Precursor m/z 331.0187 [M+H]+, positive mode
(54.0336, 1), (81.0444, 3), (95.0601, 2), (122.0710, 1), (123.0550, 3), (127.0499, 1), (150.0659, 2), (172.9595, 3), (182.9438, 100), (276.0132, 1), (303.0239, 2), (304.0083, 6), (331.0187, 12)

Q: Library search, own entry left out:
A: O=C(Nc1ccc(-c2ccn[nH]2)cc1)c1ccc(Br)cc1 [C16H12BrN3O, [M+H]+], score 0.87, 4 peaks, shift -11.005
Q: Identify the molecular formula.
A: C14H11BrN4O
Q: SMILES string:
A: Cc1cc2ncc(NC(=O)c3cccc(Br)c3)cn2n1
Q: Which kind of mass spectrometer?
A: Orbitrap ID-X
Q: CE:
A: NCE 45
